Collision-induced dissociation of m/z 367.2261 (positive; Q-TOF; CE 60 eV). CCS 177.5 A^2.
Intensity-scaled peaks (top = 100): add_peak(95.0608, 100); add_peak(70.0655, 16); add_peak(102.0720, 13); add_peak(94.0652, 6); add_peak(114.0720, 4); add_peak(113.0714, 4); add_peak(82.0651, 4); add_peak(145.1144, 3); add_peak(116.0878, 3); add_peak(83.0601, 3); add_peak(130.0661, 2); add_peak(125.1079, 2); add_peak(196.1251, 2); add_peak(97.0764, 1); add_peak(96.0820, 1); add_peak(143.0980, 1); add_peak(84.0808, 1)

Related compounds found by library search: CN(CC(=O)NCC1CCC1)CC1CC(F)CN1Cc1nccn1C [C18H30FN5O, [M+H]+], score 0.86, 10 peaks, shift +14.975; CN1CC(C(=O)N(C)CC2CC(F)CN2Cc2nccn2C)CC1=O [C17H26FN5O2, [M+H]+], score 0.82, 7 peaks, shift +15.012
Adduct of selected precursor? [M+H]+
Monoisotopic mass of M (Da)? 366.2180
Elemental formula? C17H27FN6O2
Are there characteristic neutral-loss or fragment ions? 70.0655 = pyrrolinium (proline/pyrrolidine immonium)
Assigned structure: CN(CC1CC(F)CN1Cc1nccn1C)C(=O)C1CCCN1C(N)=O
